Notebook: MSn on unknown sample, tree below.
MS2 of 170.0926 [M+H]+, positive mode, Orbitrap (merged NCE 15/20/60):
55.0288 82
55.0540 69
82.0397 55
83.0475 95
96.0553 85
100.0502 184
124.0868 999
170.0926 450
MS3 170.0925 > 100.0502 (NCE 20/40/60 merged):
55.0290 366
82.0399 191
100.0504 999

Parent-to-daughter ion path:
C7H12N3O2+ -(C4H6O)-> C3H6N3O+
Formula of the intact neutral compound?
C7H11N3O2
Deduced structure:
C(=O)(O)C(c1ncn[nH]1)C(C)C
